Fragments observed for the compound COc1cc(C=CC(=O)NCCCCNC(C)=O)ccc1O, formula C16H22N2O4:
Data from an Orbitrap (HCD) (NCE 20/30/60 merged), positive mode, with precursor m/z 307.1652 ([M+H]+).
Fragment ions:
72.0805(0.022) = C4H10N+
89.0383(0.159) = C7H5+
114.0912(0.038) = C6H12NO+
117.0333(0.482) = C8H5O+
131.1178(0.171) = C6H15N2O+
134.0361(0.041) = C8H6O2+
135.0440(0.027) = C8H7O2+
145.0283(0.424) = C9H5O2+
149.0596(0.142) = C9H9O2+
157.0972(0.023) = C7H13N2O2+
177.0549(1.000) = C10H9O3+
307.1665(0.035) = C16H23N2O4+
